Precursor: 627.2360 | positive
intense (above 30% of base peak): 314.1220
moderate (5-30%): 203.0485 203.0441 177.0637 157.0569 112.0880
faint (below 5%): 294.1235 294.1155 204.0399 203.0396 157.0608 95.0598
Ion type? [2M+H]+. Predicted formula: C13H14F3N5O. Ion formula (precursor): C26H29F6N10O2+. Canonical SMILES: Cc1cc(NC(=O)NCCc2cn[nH]c2)cnc1C(F)(F)F. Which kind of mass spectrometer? Bruker timsTOF Pro 2. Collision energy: 20/40/60 eV combined. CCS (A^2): 217.2.
